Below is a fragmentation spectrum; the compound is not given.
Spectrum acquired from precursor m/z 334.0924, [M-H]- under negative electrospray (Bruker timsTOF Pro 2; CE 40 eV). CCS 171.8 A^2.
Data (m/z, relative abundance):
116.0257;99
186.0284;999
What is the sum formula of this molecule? C15H12F3N5O
Structure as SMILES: N#Cc1ccc(C(F)(F)F)nc1NCCNC(=O)c1cccnc1
